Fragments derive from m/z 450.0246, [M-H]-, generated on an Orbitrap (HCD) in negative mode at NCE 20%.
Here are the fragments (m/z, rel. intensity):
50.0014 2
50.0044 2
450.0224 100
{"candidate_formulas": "C18H12ClF2N5O3S (+0.3 ppm), C20H13Cl2F2N3O3 (+3.7 ppm), C13H12F2N5O9P (-4.9 ppm); 182 CHNOPSFCl formulas within 5 ppm", "formula": "C18H12ClF2N5O3S", "class": "Pyridines and derivatives / Pyridinesulfonamides", "smiles": "COc1ncc(Cl)cc1S(=O)(=O)Nc1ccc(F)c(C#Cc2cnc(N)nc2)c1F", "name": "GCN2iB"}
